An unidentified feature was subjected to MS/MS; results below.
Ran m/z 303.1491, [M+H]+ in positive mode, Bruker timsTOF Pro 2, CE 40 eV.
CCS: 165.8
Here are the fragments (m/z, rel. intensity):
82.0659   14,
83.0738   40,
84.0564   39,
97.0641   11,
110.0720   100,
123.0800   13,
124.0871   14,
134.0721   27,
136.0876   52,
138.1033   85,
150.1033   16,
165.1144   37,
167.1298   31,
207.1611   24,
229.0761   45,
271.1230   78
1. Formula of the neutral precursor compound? C12H22N4O3S
2. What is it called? 1-(2-methoxypropanesulfonyl)-3-(4-methyl-4H-1,2,4-triazol-3-yl)piperidine
3. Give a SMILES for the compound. COC(C)CS(=O)(=O)N1CCCC(c2nncn2C)C1
